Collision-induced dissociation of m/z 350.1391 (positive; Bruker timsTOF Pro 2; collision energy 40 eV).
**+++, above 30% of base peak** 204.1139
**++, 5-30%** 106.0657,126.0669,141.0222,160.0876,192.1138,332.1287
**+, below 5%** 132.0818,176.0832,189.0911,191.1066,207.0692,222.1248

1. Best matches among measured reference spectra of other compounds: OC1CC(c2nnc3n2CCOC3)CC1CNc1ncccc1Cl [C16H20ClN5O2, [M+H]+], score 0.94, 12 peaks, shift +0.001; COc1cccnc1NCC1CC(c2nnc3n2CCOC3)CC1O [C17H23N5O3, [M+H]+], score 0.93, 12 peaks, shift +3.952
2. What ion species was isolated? [M+H]+
3. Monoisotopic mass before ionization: 349.1306
4. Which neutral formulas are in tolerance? C16H20ClN5O2 (+3.6 ppm), C11H20FN7O3S (-4.0 ppm), C11H17F6N5O (-5.5 ppm); 70 CHNOPSFCl formulas within 10 ppm
5. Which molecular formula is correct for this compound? C16H20ClN5O2
6. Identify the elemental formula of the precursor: C16H21ClN5O2+
7. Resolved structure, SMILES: C1(O)CC(c2nnc3n2CCOC3)CC1CNc1ccc(Cl)cn1
